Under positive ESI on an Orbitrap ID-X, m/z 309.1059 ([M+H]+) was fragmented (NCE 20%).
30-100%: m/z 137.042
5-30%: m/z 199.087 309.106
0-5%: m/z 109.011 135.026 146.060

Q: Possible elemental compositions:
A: C13H19F2O4P (-0.9 ppm), C18H16N2OS (+0.9 ppm), C10H20F3O5P (-4.6 ppm); 27 CHNOPSFCl formulas within 5 ppm
Q: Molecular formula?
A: C18H16N2OS
Q: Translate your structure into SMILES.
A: O=C(NCCSc1ccccc1)c1ccc2ccccc2n1
